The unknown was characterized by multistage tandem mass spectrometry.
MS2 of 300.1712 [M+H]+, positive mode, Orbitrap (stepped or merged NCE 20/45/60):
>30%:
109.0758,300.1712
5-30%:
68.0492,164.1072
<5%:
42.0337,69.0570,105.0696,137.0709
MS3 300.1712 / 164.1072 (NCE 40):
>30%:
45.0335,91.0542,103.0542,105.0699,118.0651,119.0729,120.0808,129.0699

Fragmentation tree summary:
C17H22N3O2+, minus C7H8N2O gives C10H14NO+
What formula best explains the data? C17H21N3O2
Propose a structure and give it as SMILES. Cc1n[nH]c(C)c1CC(=O)N1CCOC(c2ccccc2)C1
What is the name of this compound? 2-(3,5-dimethyl-1H-pyrazol-4-yl)-1-(2-phenylmorpholin-4-yl)ethan-1-one
